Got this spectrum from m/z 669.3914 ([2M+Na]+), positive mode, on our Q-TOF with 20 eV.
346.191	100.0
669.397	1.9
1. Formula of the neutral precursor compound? C17H26FN3O2
2. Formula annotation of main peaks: 346.191 C17H26FN3NaO2+
